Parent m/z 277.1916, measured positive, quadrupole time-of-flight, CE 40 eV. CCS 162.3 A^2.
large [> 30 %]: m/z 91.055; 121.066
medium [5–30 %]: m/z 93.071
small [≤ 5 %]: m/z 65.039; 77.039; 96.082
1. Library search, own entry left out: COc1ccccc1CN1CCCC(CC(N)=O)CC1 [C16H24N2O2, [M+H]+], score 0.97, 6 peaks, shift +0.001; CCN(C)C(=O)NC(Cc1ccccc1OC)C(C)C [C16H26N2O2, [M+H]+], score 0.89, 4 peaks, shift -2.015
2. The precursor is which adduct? [M+H]+
3. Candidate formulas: C9H24N8S (-0.5 ppm), C16H24N2O2 (+2.0 ppm), C14H29O3P (-4.0 ppm), C11H25ClN6 (+5.1 ppm), C9H21FN8O (+7.6 ppm); 7 CHNOPSFCl formulas within 10 ppm
4. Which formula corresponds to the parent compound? C16H24N2O2
5. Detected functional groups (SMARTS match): amide, methoxy, tertiary amine, benzene ring, piperidine
6. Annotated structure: COc1ccccc1CN1CCCC(CCC(N)=O)C1
